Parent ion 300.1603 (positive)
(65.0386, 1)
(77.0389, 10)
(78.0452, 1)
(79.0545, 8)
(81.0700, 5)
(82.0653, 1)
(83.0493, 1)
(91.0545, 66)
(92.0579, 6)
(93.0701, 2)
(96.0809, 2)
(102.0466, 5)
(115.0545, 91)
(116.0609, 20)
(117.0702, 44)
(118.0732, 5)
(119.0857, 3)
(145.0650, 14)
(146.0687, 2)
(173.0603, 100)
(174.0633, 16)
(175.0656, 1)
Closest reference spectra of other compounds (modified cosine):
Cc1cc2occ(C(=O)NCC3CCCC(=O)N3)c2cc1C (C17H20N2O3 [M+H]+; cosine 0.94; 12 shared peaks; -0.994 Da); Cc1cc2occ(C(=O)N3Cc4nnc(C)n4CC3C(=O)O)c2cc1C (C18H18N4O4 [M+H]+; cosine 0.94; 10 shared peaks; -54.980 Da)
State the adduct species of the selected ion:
[M+H]+
Mass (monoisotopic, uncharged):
299.1521
Candidate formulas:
C11H21N7OS (+0.6 ppm), C18H21NO3 (+2.9 ppm), C8H22FN7O2S (-3.2 ppm), C13H19F2N5O (-9.2 ppm); 24 CHNOPSFCl formulas within 10 ppm
Q: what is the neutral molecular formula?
C18H21NO3
Major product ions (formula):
173.0603 C11H9O2+, 145.0650 C10H9O+, 117.0702 C9H9+, 115.0545 C9H7+, 91.0545 C7H7+, 81.0700 C6H9+, 79.0545 C6H7+, 77.0389 C6H5+
Signature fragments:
77.0389 = phenyl
Suggested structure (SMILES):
Cc1cc2occ(C(=O)N3CCC4(CCOC4)C3)c2cc1C
Name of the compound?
7-(5,6-dimethyl-1-benzofuran-3-carbonyl)-2-oxa-7-azaspiro[4.4]nonane
Instrument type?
Bruker timsTOF Pro 2
Collision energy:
60 eV
CCS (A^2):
174.1
